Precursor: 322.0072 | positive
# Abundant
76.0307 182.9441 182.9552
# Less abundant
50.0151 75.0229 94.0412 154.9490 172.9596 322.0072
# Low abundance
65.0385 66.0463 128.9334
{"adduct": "[M+H]+", "neutral_mass": "321.0001", "formula": "C14H12BrNO3", "fragments": "182.9441 C7H4BrO+, 172.9596 C6H6BrO+, 94.0412 C6H6O+, 76.0307 C6H4+, 75.0229 C6H3+", "smiles": "c1ccc(Br)c(C(=O)Oc2cc(C)n(C)c(=O)c2)c1", "instrument": "Orbitrap ID-X, MSn scans merged into one pseudo-MS2", "collision_energy": "NCE 20/30/40/60 merged"}
